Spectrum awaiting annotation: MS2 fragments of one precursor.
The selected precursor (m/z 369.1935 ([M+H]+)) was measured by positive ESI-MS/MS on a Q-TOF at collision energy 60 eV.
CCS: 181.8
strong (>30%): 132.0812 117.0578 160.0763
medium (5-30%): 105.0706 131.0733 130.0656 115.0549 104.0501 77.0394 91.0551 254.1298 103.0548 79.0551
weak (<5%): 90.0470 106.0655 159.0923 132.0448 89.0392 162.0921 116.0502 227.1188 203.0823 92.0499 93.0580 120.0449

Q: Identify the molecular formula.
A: C20H24N4O3
Q: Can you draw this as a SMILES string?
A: COCc1nnc(C23CCC2CCN3C(=O)c2ccc(C3CC3)nc2C)o1
